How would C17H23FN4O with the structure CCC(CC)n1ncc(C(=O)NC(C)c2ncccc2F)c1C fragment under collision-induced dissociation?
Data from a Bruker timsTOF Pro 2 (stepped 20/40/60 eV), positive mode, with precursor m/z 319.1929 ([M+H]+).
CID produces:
#MZ, height
109.041, 1.00
124.057, 0.05
141.083, 0.03
179.119, 0.91
249.115, 0.03
319.194, 0.10
